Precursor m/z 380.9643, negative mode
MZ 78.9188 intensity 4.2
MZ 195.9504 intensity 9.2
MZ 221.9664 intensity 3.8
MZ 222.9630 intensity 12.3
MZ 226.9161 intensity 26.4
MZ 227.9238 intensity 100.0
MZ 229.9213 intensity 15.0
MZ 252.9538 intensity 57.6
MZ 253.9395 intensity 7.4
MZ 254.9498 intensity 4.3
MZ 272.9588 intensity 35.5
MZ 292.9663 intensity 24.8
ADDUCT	[M-H]-
FORMULA	C11H10BrF3N4OS
FRAGMENTS	253.9395 C8H5BrN3S-; 227.9238 C6H3BrN3S-; 195.9504 C6H3BrN3-
NAME	2-({6-bromo-3H-imidazo[4,5-b]pyridin-2-yl}sulfanyl)-N-(2,2,2-trifluoroethyl)propanamide
SMILES	CC(Sc1nc2cc(Br)cnc2[nH]1)C(=O)NCC(F)(F)F
INSTRUMENT	Bruker timsTOF Pro 2
COLLISION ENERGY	40 eV
CCS	170.3
